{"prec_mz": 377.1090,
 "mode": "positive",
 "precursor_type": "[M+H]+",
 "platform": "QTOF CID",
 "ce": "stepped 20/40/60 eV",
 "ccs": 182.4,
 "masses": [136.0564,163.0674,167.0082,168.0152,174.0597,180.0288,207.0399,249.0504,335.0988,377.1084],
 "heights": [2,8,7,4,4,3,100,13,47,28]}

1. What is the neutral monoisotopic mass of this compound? 376.1005
2. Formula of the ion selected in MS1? C17H18FN4O3S+
3. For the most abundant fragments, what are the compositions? 335.0988 C15H16FN4O2S+, 249.0504 C12H10FN2OS+, 207.0399 C10H8FN2S+
4. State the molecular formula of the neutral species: C17H17FN4O3S
5. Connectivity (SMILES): CC(=O)N(c1ccc(F)cc1)c1nc(Cn2c(C(C)C)noc2=O)cs1
